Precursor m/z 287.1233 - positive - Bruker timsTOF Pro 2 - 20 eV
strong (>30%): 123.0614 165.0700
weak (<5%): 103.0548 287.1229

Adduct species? [M+H]+
Formula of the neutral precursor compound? C13H19FN2O2S
Assigned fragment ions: 123.0614 C8H8F+, 103.0548 C8H7+
Inferred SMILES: CC(c1ccc(F)cc1)N1CCN(S(C)(=O)=O)CC1
What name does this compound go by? 1-[1-(4-fluorophenyl)ethyl]-4-methanesulfonylpiperazine
